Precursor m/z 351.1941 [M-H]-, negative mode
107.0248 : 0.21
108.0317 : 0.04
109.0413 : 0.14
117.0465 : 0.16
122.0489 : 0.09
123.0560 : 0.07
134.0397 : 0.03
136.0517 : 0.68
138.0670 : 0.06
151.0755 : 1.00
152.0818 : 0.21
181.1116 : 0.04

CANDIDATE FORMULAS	C19H24N6O (+0.6 ppm), C19H32N2S2 (+1.9 ppm), C18H29ClN4O (-4.6 ppm), C19H29FN2OS (+8.3 ppm), C18H31ClF2O2 (+9.4 ppm); 38 CHNOPSFCl formulas within 10 ppm
FORMULA	C19H24N6O
FRAGMENTS	181.1116 C8H13N4O-; 138.0670 C6H8N3O-; 136.0517 C6H6N3O-; 123.0560 C6H7N2O-; 117.0465 C7H5N2-; 109.0413 C5H5N2O-; 107.0248 C5H3N2O-
SMILES	CN(C)c1nc(CN(C)C2CCN(c3ccc(C#N)cc3)C2)cc(=O)[nH]1
INSTRUMENT	Bruker timsTOF Pro 2
COLLISION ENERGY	60 eV
CCS	194.9
